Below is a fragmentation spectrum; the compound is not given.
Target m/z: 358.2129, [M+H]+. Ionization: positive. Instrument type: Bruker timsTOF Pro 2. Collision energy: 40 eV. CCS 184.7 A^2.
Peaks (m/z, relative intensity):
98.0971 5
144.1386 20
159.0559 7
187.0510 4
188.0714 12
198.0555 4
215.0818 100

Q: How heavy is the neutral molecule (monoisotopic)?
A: 357.2052
Q: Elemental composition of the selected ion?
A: C20H28N3O3+
Q: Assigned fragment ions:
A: 215.0818 C12H11N2O2+; 198.0555 C12H8NO2+; 187.0510 C10H7N2O2+; 159.0559 C9H7N2O+; 144.1386 C8H18NO+; 98.0971 C6H12N+
Q: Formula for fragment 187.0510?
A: C10H7N2O2+
Q: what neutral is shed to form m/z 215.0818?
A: C8H17NO
Q: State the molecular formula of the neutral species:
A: C20H27N3O3
Q: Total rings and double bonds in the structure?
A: 9
Q: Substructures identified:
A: tertiary amine, benzene ring, piperidine, pyrazole
Q: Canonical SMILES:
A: CCOCC1CCCN(Cc2c[nH]nc2-c2ccc3c(c2)OCCO3)C1
